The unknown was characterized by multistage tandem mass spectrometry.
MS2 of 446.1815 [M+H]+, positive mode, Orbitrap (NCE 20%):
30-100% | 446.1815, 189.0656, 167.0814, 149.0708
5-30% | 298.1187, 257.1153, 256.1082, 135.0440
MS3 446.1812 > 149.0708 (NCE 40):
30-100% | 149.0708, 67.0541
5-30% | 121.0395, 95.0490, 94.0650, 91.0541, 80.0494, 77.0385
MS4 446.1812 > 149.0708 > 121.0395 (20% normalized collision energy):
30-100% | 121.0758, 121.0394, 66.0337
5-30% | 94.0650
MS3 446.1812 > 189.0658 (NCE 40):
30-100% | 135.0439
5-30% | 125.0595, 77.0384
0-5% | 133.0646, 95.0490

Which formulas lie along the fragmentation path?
C24H24N5O4+ -(C16H15N3O3)-> C8H9N2O+ -(C2H4)-> C6H5N2O+
C24H24N5O4+ -(C14H15N3O2)-> C10H9N2O2+
FORMULA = C24H23N5O4
SMILES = COc1ccc(-c2nnc(COc3ccc(NC(=O)c4n[nH]c5c4CCCC5)cc3)o2)cc1
